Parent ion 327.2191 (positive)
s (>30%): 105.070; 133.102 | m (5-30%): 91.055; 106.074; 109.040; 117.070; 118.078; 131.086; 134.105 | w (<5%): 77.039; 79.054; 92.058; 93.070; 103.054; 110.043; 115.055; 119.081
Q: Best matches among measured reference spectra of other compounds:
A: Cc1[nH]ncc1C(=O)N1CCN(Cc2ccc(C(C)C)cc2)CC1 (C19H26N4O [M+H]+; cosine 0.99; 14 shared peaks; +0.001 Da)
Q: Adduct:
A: [M+H]+
Q: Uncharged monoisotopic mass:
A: 326.2107
Q: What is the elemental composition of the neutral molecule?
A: C19H26N4O
Q: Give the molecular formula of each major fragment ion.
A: 133.102 C10H13+, 109.040 C5H5N2O+, 105.070 C8H9+
Q: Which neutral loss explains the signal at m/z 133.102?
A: C9H14N4O
Q: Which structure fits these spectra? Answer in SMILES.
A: CC(C)c1ccc(CN2CCN(C(=O)c3cnn(C)c3)CC2)cc1
Q: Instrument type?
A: Bruker timsTOF Pro 2
Q: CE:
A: 40 eV
Q: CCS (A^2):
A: 191.1
